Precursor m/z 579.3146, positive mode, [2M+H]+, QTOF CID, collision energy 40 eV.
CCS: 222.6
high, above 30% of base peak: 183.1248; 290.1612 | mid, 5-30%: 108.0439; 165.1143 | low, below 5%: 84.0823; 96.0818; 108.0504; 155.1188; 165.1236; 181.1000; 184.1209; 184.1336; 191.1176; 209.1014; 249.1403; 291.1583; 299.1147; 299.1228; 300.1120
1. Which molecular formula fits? C14H19N5O2
2. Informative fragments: 84.0823 = tetrahydropyridinium (piperidine type)
3. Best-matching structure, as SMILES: Cc1cc[nH]c1C(=O)N1CCCC(O)(Cn2ccnn2)C1
